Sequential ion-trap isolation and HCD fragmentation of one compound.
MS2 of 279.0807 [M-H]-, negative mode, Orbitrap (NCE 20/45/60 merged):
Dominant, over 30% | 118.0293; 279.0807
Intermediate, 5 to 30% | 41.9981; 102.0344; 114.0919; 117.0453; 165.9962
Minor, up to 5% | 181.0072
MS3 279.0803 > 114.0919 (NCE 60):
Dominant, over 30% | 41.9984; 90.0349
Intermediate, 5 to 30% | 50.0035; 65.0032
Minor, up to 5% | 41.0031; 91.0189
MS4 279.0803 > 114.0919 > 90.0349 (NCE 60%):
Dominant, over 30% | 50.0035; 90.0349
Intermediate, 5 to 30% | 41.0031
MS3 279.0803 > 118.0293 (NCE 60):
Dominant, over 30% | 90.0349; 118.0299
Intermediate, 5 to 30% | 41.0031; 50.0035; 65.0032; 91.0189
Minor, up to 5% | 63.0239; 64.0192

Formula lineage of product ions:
C13H15N2O3S- -(C7H3NO2S)-> C6H12NO- -(H8O)-> C6H4N-
Question: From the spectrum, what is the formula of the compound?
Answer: C13H16N2O3S
Question: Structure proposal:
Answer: CC(C)CCC(=O)NS(=O)(=O)c1cccc(C#N)c1
